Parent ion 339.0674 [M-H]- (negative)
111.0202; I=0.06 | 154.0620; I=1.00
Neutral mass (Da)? 340.0738. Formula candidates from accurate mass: C14H14ClFN4O3 (+2.4 ppm), C14H16N2O6S (+5.2 ppm), C11H14F2N2O8 (+8.4 ppm), C14H19F3O2S2 (-9.4 ppm); 113 CHNOPSFCl formulas within 10 ppm. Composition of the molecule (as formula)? C14H14ClFN4O3. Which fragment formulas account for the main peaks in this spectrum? 154.0620 C6H8N3O2-, 111.0202 C4H3N2O2-. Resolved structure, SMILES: O=C1NC(=O)C2(CCN(C(=O)NCc3c(F)cccc3Cl)C2)N1. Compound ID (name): N-[(2-chloro-6-fluorophenyl)methyl]-2,4-dioxo-1,3,7-triazaspiro[4.4]nonane-7-carboxamide. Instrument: Bruker timsTOF Pro 2. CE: 40 eV.
